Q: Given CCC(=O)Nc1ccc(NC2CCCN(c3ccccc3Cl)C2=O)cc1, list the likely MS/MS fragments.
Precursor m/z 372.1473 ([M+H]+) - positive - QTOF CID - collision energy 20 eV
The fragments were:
108.069=0.02 / 164.095=0.14 / 180.058=0.72 / 189.103=0.02 / 217.134=1.00 / 245.129=0.11 / 344.153=0.08 / 354.138=0.07 / 372.148=0.47
Ion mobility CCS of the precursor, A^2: 196.0
